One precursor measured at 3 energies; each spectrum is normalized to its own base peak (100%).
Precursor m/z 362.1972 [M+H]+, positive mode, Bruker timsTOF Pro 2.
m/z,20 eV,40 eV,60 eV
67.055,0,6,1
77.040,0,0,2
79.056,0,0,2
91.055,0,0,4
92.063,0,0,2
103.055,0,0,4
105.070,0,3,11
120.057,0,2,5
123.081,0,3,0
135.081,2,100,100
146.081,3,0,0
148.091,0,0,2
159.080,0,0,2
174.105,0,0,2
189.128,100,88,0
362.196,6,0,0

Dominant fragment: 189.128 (C13H17O+) at low energy, 135.081 (C9H11O+) at high energy.
{"fragments": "189.128 C13H17O+, 135.081 C9H11O+, 105.070 C8H9+", "formula": "C20H27NO5", "smiles": "COc1cc(C2(C(=O)N3CCOC(CC(=O)O)C3)CCCC2)ccc1C"}
